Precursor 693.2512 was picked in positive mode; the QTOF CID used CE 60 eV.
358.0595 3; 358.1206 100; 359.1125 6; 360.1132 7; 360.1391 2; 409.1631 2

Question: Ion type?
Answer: [2M+Na]+
Question: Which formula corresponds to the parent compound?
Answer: C16H21N3O3S
